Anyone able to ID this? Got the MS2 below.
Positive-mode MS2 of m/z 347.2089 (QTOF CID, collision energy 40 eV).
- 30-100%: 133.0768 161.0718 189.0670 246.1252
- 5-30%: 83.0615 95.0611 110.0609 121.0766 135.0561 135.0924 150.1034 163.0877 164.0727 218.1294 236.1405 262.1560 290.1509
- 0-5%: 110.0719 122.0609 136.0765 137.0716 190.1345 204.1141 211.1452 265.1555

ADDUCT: [M+H]+
FORMULA: C18H26N4O3
SMILES: Cn1ccnc1C1C(C(=O)N2CCCCCO2)CCC(=O)N1C1CC1
NAME: (5S,6S)-1-cyclopropyl-6-(1-methyl-1H-imidazol-2-yl)-5-(1,2-oxazepane-2-carbonyl)piperidin-2-one
